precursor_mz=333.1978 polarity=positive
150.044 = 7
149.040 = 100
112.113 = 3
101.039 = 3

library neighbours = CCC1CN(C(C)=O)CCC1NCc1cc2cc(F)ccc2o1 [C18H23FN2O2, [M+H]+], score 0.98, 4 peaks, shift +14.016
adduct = [M+H]+
formula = C19H25FN2O2
rdbe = 8
smiles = CCC(=O)N1CCC(NCc2cc3cc(F)ccc3o2)C(CC)C1
instrument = Bruker timsTOF Pro 2
collision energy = 40 eV
ccs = 179.9
